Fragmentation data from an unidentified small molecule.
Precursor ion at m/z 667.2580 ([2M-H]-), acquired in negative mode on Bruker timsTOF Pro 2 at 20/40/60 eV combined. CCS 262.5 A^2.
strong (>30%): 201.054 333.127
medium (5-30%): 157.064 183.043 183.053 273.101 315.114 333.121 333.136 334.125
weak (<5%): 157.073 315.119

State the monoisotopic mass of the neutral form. 334.1317
Major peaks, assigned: 315.114 C20H15N2O2-; 201.054 C12H9O3-; 157.064 C11H9O-
Elemental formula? C20H18N2O3
Suggested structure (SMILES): N#CCc1ccc(NC(=O)CC2(C(=O)O)Cc3ccccc3C2)cc1
Which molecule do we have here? 2-({[4-(cyanomethyl)phenyl]carbamoyl}methyl)-2,3-dihydro-1H-indene-2-carboxylic acid
